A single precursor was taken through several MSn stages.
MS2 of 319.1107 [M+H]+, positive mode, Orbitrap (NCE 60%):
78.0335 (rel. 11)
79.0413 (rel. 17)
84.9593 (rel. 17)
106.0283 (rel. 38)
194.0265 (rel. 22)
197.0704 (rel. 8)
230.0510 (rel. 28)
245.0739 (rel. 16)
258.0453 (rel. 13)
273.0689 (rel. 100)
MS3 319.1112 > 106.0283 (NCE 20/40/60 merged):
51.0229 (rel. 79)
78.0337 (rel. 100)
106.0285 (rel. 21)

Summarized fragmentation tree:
C16H19N2O3S+ -(C10H15NO2S)-> C6H4NO+
{"formula": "C16H18N2O3S", "smiles": "O(CC)C(=O)c1c(NC(=O)c2cccnc2)sc(C)c1CC", "name": "GNF-Pf-1575"}
